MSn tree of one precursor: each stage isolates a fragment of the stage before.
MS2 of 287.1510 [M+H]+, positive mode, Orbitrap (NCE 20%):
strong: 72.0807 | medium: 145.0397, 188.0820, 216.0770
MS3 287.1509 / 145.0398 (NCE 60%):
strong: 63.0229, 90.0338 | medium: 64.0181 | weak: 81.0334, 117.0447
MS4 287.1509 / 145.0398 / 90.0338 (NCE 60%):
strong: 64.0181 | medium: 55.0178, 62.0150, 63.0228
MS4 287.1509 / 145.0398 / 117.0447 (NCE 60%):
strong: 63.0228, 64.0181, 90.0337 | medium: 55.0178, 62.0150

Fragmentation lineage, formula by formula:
C15H19N4O2+, minus C7H14N2O gives C8H5N2O+, minus C2HNO gives C6H4N+
C15H19N4O2+, minus C7H14N2O gives C8H5N2O+, minus CO gives C7H5N2+
FORMULA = C15H18N4O2
SMILES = CC(NC(=O)c1ccc2cn[nH]c2c1)C(=O)N1CCCC1
NAME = N-[1-oxo-1-(pyrrolidin-1-yl)propan-2-yl]-1H-indazole-6-carboxamide
